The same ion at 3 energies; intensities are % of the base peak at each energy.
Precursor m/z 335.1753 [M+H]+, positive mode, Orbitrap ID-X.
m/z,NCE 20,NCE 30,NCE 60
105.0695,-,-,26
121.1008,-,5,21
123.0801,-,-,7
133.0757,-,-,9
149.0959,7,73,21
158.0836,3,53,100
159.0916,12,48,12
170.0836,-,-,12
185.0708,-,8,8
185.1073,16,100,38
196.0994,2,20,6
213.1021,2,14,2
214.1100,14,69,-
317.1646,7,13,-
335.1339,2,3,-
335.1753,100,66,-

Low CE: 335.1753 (C21H23N2O2+) most intense. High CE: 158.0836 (C10H10N2+) most intense.
Assigned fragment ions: 317.1646 C21H21N2O+; 214.1100 C13H14N2O+; 213.1021 C13H13N2O+; 196.0994 C13H12N2+; 185.1073 C12H13N2+; 170.0836 C11H10N2+; 159.0916 C10H11N2+; 158.0836 C10H10N2+
Predicted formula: C21H22N2O2
What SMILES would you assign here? Cc1ccc2cccc(NC(=O)C(C)Oc3ccc(C)c(C)c3)c2n1
